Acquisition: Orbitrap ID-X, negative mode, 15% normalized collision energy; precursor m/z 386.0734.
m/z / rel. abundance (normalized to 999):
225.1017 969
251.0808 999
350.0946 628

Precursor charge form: [M+Cl]-
Monoisotopic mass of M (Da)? 351.1041
Formula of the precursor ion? C19H17ClN3O2S-
Formula: C19H17N3O2S
Output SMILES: Cc1ccccc1C(=O)Nc1ccccc1NC(=O)Nc1cccs1
